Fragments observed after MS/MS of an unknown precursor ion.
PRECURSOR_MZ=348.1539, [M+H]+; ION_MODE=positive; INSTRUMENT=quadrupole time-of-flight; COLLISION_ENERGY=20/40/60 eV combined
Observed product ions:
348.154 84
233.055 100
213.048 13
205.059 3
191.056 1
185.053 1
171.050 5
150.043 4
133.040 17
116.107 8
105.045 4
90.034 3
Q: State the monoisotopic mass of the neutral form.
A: 347.1457
Q: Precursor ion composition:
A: C15H21F3N3O3+
Q: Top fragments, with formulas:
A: 233.055 C9H8F3N2O2+, 116.107 C6H14NO+, 105.045 C6H5N2+
Q: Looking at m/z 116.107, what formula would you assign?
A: C6H14NO+
Q: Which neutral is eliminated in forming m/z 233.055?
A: C6H13NO
Q: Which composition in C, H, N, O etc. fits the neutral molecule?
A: C15H20F3N3O3
Q: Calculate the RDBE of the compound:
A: 6
Q: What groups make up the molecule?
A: urea; pyridine; morpholine; trifluoromethyl
Q: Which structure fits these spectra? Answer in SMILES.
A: FC(F)(F)COc1cc(CNC(=O)N2CCOC(CC)C2)ccn1
